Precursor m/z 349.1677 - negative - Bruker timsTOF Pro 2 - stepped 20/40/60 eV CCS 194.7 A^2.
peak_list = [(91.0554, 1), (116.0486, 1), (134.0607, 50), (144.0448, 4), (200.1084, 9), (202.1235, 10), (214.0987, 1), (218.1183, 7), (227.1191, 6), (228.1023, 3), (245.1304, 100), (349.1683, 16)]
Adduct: [M-H]-
Formula: C20H22N4O2
Groups: amide, benzene ring, pyridine
Smiles: c1(-c2ccncc2)noc(C(CC(C)C)NC(=O)c2ccccc2C)n1
